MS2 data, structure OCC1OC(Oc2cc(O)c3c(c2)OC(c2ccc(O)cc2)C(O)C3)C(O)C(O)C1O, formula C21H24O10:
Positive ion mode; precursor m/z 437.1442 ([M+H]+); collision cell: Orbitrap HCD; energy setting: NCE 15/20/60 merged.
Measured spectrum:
Minor, 0-5%: [191.0703, 121.0646]
Intermediate, 5-30%: [149.0595, 145.0645]
Dominant, 30-100%: [275.0916, 139.0388, 107.0489]
